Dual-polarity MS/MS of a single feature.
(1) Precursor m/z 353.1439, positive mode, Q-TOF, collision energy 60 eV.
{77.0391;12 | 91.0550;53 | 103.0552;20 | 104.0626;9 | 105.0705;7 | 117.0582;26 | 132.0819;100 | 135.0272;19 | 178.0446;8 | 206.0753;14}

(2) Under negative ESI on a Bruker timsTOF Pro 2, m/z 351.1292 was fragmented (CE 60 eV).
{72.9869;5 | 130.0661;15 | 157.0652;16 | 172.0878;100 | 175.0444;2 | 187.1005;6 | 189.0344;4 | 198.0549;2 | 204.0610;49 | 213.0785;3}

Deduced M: 352.1366 from 353.1439 as [M+H]+; 352.1365 from 351.1292 as [M-H]-.
{"formula": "C19H20N4OS", "fragments": "from the [M-H]- precursor, 204.0610 C10H10N3S-, 172.0878 C10H10N3-, 130.0661 C9H8N-", "smiles": "CCc1ccc(-c2nnc(SC(Cc3ccccc3)C(N)=O)[nH]2)cc1"}
